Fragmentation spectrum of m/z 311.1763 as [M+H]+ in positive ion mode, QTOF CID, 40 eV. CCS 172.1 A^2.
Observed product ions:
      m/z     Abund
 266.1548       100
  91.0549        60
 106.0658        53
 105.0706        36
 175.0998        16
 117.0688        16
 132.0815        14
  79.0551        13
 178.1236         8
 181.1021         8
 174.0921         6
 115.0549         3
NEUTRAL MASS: 310.1681
FRAGMENTS: 266.1548 C18H20NO+; 106.0658 C7H8N+; 91.0549 C7H7+
FORMULA: C19H22N2O2
RDBE: 10
SMILES: NC(C(=O)N1CCOC(Cc2ccccc2)C1)c1ccccc1
